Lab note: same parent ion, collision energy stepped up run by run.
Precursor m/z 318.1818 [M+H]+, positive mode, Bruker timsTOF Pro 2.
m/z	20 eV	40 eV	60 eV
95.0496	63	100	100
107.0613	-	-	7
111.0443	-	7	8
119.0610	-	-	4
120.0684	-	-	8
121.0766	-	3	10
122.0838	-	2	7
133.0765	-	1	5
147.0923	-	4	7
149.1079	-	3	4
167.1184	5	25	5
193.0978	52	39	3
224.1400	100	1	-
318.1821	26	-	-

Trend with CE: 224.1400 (C11H18N3O2+) dominant early, 95.0496 (C6H7O+) dominant late.
Composition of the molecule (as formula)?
C17H23N3O3
Structure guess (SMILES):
Cc1ccc(CN(C)C(=O)C2CCCOC2c2nccn2C)o1
What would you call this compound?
(2R,3R)-N-methyl-2-(1-methyl-1H-imidazol-2-yl)-N-[(5-methylfuran-2-yl)methyl]oxane-3-carboxamide
